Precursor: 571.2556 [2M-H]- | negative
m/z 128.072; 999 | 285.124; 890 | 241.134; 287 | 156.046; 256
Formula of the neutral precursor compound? C16H18N2O3
Which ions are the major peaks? 285.124 C16H17N2O3-; 241.134 C15H17N2O-; 156.046 C10H6NO-; 128.072 C6H10NO2-
Give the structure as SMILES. O=C(O)CC1CCCN1C(=O)Cc1c[nH]c2ccccc12
Chemical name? 2-{1-[2-(1H-indol-3-yl)acetyl]pyrrolidin-2-yl}acetic acid
MS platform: Bruker timsTOF Pro 2
Which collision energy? 40 eV
CCS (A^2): 234.6
